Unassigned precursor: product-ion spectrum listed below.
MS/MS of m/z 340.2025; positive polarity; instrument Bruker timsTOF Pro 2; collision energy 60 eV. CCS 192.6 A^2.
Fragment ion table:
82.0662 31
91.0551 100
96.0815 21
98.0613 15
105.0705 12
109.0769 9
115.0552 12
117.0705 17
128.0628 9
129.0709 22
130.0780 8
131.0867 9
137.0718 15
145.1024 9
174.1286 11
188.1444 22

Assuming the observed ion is [M+H]+, M is 340.2025 - 1.0073 = 339.1952 Da.
Accurate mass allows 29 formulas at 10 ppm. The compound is C20H25N3O2 (+1.6 ppm, 10 rings plus double bonds).
Diagnostic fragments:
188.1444 C13H18N+, loss of C7H8N2O2
129.0709 C10H9+, loss of C10H17N3O2
96.0815 C6H10N+, loss of C14H16N2O2
91.0551 C7H7+, loss of C13H19N3O2; benzyl/tropylium
82.0662 C5H8N+, loss of C15H18N2O2
These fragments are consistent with 3-[2-(4-benzylpiperidin-1-yl)-2-oxoethyl]-5,6-dimethyl-3,4-dihydropyrimidin-4-one, C20H25N3O2 (Cc1ncn(CC(=O)N2CCC(Cc3ccccc3)CC2)c(=O)c1C).
